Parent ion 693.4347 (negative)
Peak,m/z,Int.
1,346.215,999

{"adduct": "[2M-H]-", "formula": "C19H29N3O3", "fragments": "346.215 C19H28N3O3-", "instrument": "Bruker timsTOF Pro 2", "collision_energy": "20 eV", "ccs": "270.7"}
